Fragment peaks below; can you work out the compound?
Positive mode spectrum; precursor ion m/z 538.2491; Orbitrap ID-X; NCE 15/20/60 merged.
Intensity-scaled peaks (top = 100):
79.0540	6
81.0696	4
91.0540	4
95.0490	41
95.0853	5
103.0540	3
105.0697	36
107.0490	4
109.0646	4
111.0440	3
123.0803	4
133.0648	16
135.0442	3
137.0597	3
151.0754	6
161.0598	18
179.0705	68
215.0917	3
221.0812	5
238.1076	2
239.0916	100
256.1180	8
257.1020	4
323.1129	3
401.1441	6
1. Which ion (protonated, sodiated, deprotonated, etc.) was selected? [M+NH4]+
2. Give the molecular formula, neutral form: C23H36O13
3. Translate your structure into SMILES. CC(=O)OCC1(O)C(O)CC2C(COC3OC(CO)C(O)C(O)C3O)=COC(OC(=O)CC(C)C)C21
4. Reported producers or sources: Viburnum suspensum
